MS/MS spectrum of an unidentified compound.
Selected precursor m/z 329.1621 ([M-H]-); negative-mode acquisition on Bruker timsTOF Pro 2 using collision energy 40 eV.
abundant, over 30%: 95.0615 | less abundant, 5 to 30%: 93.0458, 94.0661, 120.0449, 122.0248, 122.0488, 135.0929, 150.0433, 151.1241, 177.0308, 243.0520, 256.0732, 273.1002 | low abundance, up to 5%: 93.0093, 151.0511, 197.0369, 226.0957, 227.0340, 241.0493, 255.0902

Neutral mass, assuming [M-H]-: 329.1621 + 1.0073 = 330.1694 Da.
For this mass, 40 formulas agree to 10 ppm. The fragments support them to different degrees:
C17H22N4O3 +0.6 ppm, 99%
C10H22N10OS -1.5 ppm, 90%
C12H23ClN8O +3.2 ppm, 99%
C11H23N8O2P +3.7 ppm, 96%
Result: C17H22N4O3 (+0.6 ppm, RDBE 9). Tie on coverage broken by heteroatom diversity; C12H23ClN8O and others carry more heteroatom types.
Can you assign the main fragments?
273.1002 C13H13N4O3-, loss of butene (C4H8)
256.0732 C13H10N3O3-, loss of C4H11N
177.0308 C8H5N2O3-, loss of C9H16N2
151.1241 C9H15N2-, loss of C8H6N2O3
150.0433 C7H6N2O2-, loss of C10H15N2O
135.0929 C8H11N2-, loss of C9H10N2O3
122.0488 C6H6N2O-, loss of C11H15N2O2
122.0248 C6H4NO2-, loss of C11H17N3O
95.0615 C5H7N2-, loss of C12H14N2O3
Structural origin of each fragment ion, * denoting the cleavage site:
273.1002 *n1ncc(C(=O)NCc2ccc([N+](=O)[O-])cc2)c1CC
177.0308 *C(=O)NCc1ccc([N+](=O)[O-])cc1
151.1241 *c1cnn(C(C)(C)C)c1CC
150.0433 *NCc1ccc([N+](=O)[O-])cc1
Correct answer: CCc1c(C(=O)NCc2ccc([N+](=O)[O-])cc2)cnn1C(C)(C)C with formula C17H22N4O3
